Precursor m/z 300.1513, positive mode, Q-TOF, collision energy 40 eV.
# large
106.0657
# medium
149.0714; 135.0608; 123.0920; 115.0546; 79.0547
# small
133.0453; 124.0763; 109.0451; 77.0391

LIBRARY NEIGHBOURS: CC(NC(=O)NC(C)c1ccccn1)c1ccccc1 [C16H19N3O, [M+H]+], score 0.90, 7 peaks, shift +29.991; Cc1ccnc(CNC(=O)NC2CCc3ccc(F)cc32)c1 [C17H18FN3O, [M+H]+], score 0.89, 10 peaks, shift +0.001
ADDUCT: [M+H]+
NEUTRAL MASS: 299.1434
FORMULA: C17H18FN3O
GROUPS: urea; benzene ring; pyridine; aryl fluoride
SMILES: Cc1ccc(CNC(=O)NC2CCc3ccc(F)cc32)nc1
